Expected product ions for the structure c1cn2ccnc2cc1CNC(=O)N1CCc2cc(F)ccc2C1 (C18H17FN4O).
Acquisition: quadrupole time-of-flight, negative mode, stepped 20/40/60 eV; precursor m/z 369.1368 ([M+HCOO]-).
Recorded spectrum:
323.132:1.00 (C18H16FN4O-)
172.052:0.18 (C9H6N3O-)
148.057:0.03 (C9H7FN-)
146.073:0.18 (C8H8N3-)
117.047:0.04
CCS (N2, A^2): 254.8
